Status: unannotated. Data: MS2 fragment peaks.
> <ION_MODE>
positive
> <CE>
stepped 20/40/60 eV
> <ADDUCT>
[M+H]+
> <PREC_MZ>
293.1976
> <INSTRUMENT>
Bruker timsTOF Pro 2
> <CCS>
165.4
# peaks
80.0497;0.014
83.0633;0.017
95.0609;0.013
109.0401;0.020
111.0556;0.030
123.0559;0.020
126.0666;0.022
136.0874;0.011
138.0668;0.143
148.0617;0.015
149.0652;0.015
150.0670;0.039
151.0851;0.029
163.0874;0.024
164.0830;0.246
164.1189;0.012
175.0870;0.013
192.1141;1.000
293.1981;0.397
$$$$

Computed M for [M+H]+: 293.1976 - 1.0073 = 292.1903
Entry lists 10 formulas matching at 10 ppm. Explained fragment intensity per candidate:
C15H24N4O2 +1.4 ppm, 96%
C10H25ClN8 +4.3 ppm, 89%
C13H29N2O3P -4.3 ppm, 74%
Taking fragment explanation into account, C15H24N4O2 ranks highest (+1.4 ppm; RDBE 6).
Reading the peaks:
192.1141 C10H14N3O+, loss of C5H11NO
164.0830 C8H10N3O+, loss of C7H15NO
150.0670 C7H8N3O+, loss of C8H17NO
138.0668 C6H8N3O+, loss of C9H17NO
111.0556 C5H7N2O+, loss of C10H18N2O
Bond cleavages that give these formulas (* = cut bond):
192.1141 *C1CCCN(c2nccn(C)c2=O)C1
111.0556 *c1nccn(C)c1=O
Record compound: 1-methyl-3-{3-[(2-methyloxolan-3-yl)amino]piperidin-1-yl}-1,2-dihydropyrazin-2-one [C15H24N4O2] CC1OCCC1NC1CCCN(c2nccn(C)c2=O)C1
